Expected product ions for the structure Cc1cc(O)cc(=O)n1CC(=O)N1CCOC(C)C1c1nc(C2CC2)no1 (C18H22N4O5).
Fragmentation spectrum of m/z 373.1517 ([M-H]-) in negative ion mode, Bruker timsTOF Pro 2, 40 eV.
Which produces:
Peak m/z;rel_int;ion
92.0515;5;C6H6N-
94.0667;3;C6H8N-
96.0460;5;C5H6NO-
111.0560;4;C5H7N2O-
120.0455;11;C7H6NO-
122.0247;3;C6H4NO2-
124.0404;7;C6H6NO2-
136.0403;34;C7H6NO2-
138.0564;16;C7H8NO2-
164.0351;100;C8H6NO3-
291.0985;2;
Collision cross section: 185.9
